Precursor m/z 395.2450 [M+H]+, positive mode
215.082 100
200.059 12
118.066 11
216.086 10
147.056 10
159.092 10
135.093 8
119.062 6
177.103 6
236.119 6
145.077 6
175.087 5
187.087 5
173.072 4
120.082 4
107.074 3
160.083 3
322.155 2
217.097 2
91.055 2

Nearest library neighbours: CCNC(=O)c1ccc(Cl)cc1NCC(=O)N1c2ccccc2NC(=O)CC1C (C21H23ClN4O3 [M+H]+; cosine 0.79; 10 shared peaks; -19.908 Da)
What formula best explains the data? C23H30N4O2
Can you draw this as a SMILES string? N1(C(=O)CNc2ccccc2CN(CC)CC)c2ccccc2NC(=O)CC1C
Instrument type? Bruker timsTOF Pro 2
Which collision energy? 40 eV
CCS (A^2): 189.0
